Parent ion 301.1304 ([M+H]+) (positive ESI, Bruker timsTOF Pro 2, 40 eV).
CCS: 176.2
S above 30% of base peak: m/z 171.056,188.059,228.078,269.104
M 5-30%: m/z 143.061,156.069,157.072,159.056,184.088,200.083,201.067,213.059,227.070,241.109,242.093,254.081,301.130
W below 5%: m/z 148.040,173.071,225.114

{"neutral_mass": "300.1222", "precursor_ion": "C15H17N4O3+", "fragments": "269.104 C14H13N4O2+; 241.109 C13H13N4O+; 225.114 C13H13N4+; 148.040 C8H6NO2+", "neutral_losses": "CH4O (methanol) to 269.104", "formula": "C15H16N4O3", "rdbe": "10", "smiles": "COCc1nc(C)cc(Nc2ccc3c(c2)oc(=O)n3C)n1"}
